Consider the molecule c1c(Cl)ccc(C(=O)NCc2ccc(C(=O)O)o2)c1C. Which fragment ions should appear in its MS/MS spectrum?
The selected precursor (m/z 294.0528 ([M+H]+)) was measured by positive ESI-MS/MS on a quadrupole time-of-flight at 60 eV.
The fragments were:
153.0113 14 C8H6ClO+
125.0169 92 C7H6Cl+
117.0581 2 C8H7N+
98.9994 16
97.0285 28 C5H5O2+
90.0464 4 C7H6+
89.0384 26 C7H5+
79.0173 100 C5H3O+
69.0330 13 C4H5O+
Collision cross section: 166.8
